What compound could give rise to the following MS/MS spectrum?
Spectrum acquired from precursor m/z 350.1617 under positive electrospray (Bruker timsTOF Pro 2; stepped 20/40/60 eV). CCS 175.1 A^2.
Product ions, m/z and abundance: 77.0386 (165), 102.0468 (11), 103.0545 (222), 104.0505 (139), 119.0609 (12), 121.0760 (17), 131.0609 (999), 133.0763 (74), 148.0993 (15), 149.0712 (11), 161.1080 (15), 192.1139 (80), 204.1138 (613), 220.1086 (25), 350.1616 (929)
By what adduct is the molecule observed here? [M+H]+. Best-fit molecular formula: C19H19N5O2. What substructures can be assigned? amide, urea, benzene ring, pyrazole. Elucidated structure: O=C(Cn1ncc2ccccc21)Nc1cccc(N2CCCNC2=O)c1. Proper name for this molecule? 2-(1H-indazol-1-yl)-N-[3-(2-oxo-1,3-diazinan-1-yl)phenyl]acetamide.
